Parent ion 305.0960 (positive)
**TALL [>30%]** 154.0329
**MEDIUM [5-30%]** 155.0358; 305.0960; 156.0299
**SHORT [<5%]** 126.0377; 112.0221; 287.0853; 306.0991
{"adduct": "[M+H]+", "formula": "C15H16N2O3S", "groups": "ester; amide; methoxy; benzene ring; thiazole", "smiles": "COC(=O)c1ccc(NC(=O)CCc2csc(C)n2)cc1", "instrument": "Bruker timsTOF Pro 2", "collision_energy": "20 eV", "ccs": "176.4"}
